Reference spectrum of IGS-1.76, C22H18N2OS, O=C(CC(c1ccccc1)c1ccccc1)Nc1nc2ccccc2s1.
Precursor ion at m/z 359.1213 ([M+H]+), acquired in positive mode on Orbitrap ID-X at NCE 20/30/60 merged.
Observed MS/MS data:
m/z = 151.032; 167.086; 165.070; 152.062; 359.122; 124.021
Height = 1000; 333; 47; 37; 31; 23
assignment = C7H7N2S+; C13H11+; C13H9+; -; C22H19N2OS+; -
